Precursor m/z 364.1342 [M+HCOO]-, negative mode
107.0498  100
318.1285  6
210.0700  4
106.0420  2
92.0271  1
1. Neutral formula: C16H21N3O2S
2. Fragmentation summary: 318.1285 C16H20N3O2S-, 210.0700 C9H12N3OS-, 107.0498 C7H7O-
3. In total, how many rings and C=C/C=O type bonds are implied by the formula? 8
4. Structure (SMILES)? Cc1cccc(OCC(C)NC(=O)NC(C)c2nccs2)c1
5. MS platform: Bruker timsTOF Pro 2
6. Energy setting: 20/40/60 eV combined
7. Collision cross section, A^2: 192.2
